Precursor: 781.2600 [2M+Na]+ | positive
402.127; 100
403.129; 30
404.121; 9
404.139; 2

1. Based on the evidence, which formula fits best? C18H22FN3O3S
2. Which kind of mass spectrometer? Bruker timsTOF Pro 2
3. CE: 20/40/60 eV combined
4. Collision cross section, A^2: 258.2
